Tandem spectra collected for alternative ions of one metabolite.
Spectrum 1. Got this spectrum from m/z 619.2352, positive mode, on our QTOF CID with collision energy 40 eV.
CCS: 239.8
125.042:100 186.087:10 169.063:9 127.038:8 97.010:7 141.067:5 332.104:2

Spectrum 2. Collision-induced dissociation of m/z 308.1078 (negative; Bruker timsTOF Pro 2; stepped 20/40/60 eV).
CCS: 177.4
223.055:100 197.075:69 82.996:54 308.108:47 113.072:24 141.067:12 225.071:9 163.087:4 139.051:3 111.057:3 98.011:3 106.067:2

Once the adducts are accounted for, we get 309.1140 from 619.2352 as [2M+H]+; 309.1151 from 308.1078 as [M-H]-.
formula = C14H19N3O3S
fragments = from the [2M+H]+ precursor, 186.087 C7H12N3O3+, 141.067 C6H9N2O2+, 125.042 C7H9S+, 97.010 C5H5S+
smiles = C=CCNC(=O)C(=O)NCC(=O)NC(CC)c1cccs1
